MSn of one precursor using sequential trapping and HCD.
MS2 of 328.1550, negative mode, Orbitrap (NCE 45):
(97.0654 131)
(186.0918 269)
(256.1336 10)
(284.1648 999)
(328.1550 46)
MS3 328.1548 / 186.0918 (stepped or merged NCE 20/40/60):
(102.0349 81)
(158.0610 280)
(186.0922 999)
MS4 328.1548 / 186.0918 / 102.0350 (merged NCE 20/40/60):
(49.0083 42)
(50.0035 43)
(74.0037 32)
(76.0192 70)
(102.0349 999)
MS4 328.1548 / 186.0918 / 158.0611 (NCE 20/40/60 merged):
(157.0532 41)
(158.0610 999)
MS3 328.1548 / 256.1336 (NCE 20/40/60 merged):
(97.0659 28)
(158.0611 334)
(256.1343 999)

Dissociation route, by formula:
C19H22NO4-, minus C7H10O3 gives C12H12NO-, minus C5H8O gives C7H4N-
C19H22NO4-, minus C7H10O3 gives C12H12NO-, minus C2H4 gives C10H8NO-
C19H22NO4-, minus C3H4O2 gives C16H18NO2-
Ion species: [M-H]-
What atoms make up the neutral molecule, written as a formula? C19H23NO4
Elucidated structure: c1cc(NC(=O)CC(C)(C)CC(=O)O)cc2c3c(oc12)CCCC3
